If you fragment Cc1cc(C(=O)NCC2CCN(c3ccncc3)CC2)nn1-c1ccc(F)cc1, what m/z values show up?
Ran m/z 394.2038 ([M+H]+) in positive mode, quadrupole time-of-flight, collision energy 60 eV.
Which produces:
strong (>30%): 203.0625 218.1296
medium (5-30%): 79.0430 107.0615 108.0689 134.0408 148.0570 160.0442 161.1082 175.1241
weak (<5%): 120.0690 121.0769 133.0774 147.0926 174.0595 175.0673
